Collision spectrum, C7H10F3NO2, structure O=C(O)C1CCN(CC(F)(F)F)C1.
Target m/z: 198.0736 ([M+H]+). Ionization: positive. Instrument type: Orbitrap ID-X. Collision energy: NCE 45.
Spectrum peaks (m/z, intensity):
198.0733 9
180.0629 2
162.0522 5
152.0677 100
150.0521 14
128.0702 3
112.0364 41
110.0208 71
92.0303 12
87.0436 2
69.0331 29
55.0540 6
45.0333 3
43.0177 2
41.0384 3
